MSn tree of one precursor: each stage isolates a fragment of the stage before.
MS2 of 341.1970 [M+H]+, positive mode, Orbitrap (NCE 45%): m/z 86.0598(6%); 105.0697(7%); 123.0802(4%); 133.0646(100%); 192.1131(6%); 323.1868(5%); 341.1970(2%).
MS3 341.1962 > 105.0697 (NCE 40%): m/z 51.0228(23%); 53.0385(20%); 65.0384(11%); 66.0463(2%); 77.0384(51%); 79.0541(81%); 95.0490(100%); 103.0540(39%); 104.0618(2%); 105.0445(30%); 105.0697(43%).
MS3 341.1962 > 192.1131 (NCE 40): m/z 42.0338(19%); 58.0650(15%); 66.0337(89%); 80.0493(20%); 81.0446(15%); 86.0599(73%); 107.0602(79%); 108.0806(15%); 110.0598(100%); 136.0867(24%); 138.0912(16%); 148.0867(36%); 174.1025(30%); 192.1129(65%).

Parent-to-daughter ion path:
C19H25N4O2+ -(C11H16N4O2)-> C8H9+
C19H25N4O2+ -(C9H11NO)-> C10H14N3O+
- Deduce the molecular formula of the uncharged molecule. C19H24N4O2
- Report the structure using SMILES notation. Cc1ccc(C)c(C(=O)NCc2nc(C)cc(N3CCOCC3)n2)c1
